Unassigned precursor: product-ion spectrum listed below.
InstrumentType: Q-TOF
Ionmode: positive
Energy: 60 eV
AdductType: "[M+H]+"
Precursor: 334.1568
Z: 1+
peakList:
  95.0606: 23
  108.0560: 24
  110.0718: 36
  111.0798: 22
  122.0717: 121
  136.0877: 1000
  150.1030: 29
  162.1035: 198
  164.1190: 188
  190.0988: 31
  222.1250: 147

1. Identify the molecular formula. C17H20FN3O3
2. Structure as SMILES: COC(=O)C1CCc2nnc(C(C)Oc3ccccc3F)n2CC1
